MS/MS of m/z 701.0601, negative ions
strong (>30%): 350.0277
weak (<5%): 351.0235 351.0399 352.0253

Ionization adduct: [2M-H]-
Calc. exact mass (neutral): 351.0332
Neutral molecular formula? C16H14ClNO4S
Instrument: Bruker timsTOF Pro 2
Collision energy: 20 eV
CCS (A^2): 247.1
